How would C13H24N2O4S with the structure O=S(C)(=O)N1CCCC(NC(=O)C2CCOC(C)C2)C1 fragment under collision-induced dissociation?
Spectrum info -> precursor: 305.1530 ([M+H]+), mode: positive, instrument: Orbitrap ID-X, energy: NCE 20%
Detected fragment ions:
strong (>30%): 179.085 [C6H15N2O2S+] 305.153 [C13H25N2O4S+]
medium (5-30%): 127.075 [C7H11O2+] 162.058 [C6H12NO2S+]
weak (<5%): 81.070 [C6H9+] 205.064 [C7H13N2O3S+] 287.143 [C13H23N2O3S+]
